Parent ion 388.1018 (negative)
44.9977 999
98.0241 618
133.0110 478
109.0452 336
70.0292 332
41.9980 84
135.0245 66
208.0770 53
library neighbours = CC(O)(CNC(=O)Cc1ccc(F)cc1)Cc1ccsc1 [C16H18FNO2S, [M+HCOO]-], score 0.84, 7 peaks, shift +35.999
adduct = [M+HCOO]-
formula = C19H18FNO2S
diagnostic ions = 41.9980 = cyanate
smiles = CC(O)(CNC(=O)Cc1ccc(F)cc1)c1cc2ccccc2s1
name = N-[2-(1-benzothiophen-2-yl)-2-hydroxypropyl]-2-(4-fluorophenyl)acetamide
instrument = Orbitrap ID-X
collision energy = NCE 60%
